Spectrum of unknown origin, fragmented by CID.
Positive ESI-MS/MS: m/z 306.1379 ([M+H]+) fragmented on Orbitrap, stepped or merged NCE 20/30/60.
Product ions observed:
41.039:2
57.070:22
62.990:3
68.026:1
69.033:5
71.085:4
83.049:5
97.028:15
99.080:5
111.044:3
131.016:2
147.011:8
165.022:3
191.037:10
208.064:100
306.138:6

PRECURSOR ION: C13H24NO5S+
FRAGMENTS: 208.064 C7H14NO4S+; 191.037 C7H11O4S+; 147.011 C5H7O3S+; 99.080 C6H11O+; 97.028 C5H5O2+; 83.049 C5H7O+; 69.033 C4H5O+; 57.070 C4H9+
DIAGNOSTIC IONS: 57.070 = butyl cation
FORMULA: C13H23NO5S
SMILES: COC(=O)C1(CNC(=O)CC(C)(C)C)CC1S(C)(=O)=O
